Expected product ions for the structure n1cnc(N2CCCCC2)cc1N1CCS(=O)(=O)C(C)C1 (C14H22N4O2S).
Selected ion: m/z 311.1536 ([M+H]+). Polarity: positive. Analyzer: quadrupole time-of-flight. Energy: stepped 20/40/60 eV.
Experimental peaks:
strong, 30-100%	311.1539 [C14H23N4O2S+]
medium, 5-30%	191.1303 [C10H15N4+]	217.1454 [C12H17N4+]	245.1768 [C14H21N4+]	247.1926 [C14H23N4+]
weak, 0-5%	135.0915	178.1268	203.1291 [C11H15N4+]
CCS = 177.6
